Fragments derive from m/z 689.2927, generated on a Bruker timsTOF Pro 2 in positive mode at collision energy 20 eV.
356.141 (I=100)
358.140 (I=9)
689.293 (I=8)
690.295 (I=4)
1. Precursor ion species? [2M+Na]+
2. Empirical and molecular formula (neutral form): C17H23N3O2S
3. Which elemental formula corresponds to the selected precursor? C34H46N6NaO4S2+
